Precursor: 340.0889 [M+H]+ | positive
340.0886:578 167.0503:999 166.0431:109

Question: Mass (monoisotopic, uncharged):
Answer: 339.0808
Question: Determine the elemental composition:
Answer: C15H18ClN3O2S
Question: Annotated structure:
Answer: CC(C)n1cnc(S(=O)(=O)N2CCCc3cccc(Cl)c32)c1
Question: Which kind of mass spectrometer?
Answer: Bruker timsTOF Pro 2
Question: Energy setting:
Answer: 20 eV
Question: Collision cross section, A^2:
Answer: 174.9
